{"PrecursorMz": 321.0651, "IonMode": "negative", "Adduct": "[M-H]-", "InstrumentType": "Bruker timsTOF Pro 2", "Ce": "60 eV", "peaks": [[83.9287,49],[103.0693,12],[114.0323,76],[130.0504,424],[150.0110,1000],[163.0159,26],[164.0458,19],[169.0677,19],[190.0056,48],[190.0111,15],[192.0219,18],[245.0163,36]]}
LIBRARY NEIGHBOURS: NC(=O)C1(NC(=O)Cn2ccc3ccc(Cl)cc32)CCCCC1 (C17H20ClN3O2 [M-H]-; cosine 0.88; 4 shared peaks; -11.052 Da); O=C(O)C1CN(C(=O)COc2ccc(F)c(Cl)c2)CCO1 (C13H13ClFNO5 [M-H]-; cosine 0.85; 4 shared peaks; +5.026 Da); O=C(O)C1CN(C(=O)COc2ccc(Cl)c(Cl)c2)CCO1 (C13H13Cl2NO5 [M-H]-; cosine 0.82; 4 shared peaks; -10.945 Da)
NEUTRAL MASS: 322.0720
CANDIDATE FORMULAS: C7H17Cl2FN6O3 (+0.2 ppm), C15H15ClN2O4 (+1.1 ppm), C12H16ClFN2O5 (-2.5 ppm), C12H19Cl2F3O2 (+3.0 ppm); 86 CHNOPSFCl formulas within 10 ppm
FORMULA: C15H15ClN2O4
FRAGMENTS: 190.0056 C10H5ClNO-; 150.0110 C8H5ClN-; 130.0504 C5H8NO3-; 114.0323 C5H6O3-
SMILES: O=C(O)C1COCCN1C(=O)Cn1ccc2ccc(Cl)cc21
